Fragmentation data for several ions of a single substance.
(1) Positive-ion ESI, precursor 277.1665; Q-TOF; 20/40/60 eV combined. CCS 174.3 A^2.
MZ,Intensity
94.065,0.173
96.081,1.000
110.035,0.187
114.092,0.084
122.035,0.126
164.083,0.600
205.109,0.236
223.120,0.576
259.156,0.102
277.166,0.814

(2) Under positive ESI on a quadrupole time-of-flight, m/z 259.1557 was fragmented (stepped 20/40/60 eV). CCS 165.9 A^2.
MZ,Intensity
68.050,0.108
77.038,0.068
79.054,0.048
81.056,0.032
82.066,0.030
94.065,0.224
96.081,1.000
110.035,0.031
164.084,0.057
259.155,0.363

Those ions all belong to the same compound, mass 276.1592 from 277.1665 as [M+H]+; 276.1590 from 259.1557 as [M+H-H2O]+.
Q: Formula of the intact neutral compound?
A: C14H20N4O2
Q: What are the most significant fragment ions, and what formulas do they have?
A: from the [M+H-H2O]+ precursor, 96.081 C6H10N+, 94.065 C6H8N+, 79.054 C6H7+, 77.038 C6H5+, 68.050 C4H6N+
Q: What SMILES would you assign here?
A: O=C(Nc1cnn(CC2CC2)c1)N1CC(O)C2(CC2)C1
